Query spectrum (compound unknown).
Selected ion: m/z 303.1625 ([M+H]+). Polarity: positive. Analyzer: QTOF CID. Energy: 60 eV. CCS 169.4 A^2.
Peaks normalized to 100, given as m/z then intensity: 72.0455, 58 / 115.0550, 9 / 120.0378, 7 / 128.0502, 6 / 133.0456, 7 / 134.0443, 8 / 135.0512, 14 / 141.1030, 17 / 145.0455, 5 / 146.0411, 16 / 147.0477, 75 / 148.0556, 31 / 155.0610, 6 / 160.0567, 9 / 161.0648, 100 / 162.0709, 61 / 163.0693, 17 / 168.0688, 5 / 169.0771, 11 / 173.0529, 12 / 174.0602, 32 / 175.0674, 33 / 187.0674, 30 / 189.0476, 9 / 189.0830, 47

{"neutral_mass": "302.1543", "precursor_ion": "C16H20FN4O+", "fragments": "189.0830 C11H10FN2+, 147.0477 C9H6FN+, 72.0455 C3H6NO+", "formula": "C16H19FN4O", "rdbe": "9", "groups": "urea, benzene ring, pyridine, piperazine, aryl fluoride", "smiles": "CN(C)C(=O)N1CCN(c2ccnc3cc(F)ccc23)CC1"}
